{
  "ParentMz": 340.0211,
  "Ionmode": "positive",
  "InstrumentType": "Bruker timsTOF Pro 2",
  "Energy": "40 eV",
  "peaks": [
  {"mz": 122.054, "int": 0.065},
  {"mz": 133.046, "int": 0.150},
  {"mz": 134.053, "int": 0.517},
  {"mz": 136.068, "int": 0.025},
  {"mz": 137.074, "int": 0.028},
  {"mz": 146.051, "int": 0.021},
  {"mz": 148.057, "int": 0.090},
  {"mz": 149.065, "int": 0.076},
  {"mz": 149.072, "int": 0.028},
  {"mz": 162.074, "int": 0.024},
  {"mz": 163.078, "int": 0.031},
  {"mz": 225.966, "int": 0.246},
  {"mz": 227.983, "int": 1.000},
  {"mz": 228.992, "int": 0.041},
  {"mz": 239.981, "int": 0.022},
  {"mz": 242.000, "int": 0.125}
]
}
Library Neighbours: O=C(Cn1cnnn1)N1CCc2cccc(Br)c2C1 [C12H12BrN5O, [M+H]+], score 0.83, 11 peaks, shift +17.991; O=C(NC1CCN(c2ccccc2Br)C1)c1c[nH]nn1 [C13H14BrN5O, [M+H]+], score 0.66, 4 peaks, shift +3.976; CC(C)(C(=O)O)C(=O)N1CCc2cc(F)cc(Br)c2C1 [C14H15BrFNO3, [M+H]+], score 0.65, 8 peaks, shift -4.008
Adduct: [M+H]+
Formula: C12H11BrFN5O
Smiles: O=C(Cn1cnnn1)N1CCc2cc(Br)cc(F)c2C1
